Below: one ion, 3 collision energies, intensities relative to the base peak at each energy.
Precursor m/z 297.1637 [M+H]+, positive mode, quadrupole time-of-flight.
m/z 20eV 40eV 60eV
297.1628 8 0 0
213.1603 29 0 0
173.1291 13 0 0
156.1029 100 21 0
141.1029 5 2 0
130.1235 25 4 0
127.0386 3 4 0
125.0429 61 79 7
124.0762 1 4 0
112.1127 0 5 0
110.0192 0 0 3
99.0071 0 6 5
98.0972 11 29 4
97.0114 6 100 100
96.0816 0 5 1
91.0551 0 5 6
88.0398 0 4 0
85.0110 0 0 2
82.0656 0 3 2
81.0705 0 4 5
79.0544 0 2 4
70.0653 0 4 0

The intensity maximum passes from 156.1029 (C8H14NO2+) at low energy to 97.0114 (C5H5S+) at high energy.
Formula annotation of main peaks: 213.1603 C11H21N2O2+, 173.1291 C8H17N2O2+, 156.1029 C8H14NO2+, 130.1235 C7H16NO+, 125.0429 C7H9S+, 98.0972 C6H12N+, 97.0114 C5H5S+
Formula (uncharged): C15H24N2O2S
Please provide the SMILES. CCC(NC(=O)N1CCC(C)C(OC)C1)c1cccs1
